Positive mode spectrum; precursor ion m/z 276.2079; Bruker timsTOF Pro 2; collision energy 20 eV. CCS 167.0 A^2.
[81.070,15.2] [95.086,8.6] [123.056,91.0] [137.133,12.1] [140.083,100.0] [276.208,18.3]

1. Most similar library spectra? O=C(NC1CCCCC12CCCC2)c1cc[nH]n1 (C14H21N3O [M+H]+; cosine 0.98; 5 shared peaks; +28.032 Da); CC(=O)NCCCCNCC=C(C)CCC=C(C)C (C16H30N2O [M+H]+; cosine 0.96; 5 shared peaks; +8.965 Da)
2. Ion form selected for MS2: [M+H]+
3. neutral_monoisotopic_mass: 275.1998
4. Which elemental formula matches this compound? C16H25N3O
5. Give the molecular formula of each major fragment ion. 140.083 C6H10N3O+; 137.133 C10H17+; 123.056 C6H7N2O+; 95.086 C7H11+; 81.070 C6H9+
6. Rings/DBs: 6
7. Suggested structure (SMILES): Cc1[nH]nc(C(=O)NC2CCCCC23CCCC3)c1C
